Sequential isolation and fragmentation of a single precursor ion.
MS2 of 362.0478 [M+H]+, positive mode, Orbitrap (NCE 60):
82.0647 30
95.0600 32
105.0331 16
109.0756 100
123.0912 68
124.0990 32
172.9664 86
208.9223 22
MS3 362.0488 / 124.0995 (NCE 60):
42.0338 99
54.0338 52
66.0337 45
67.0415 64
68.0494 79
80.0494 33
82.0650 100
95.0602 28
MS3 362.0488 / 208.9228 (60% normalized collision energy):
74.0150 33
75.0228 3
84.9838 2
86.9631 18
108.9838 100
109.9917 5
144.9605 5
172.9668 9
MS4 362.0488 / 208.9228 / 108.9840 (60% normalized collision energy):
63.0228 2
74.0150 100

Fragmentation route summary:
C14H18Cl2N3O2S+, minus C7H6Cl2NO2S gives C7H12N2+
C14H18Cl2N3O2S+, minus C8H15N3 gives C6H3Cl2O2S+, minus ClHO2S gives C6H2Cl+
1. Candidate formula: C14H17Cl2N3O2S
2. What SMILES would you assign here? CCn1ncc(CN(C)S(=O)(=O)c2cc(Cl)ccc2Cl)c1C
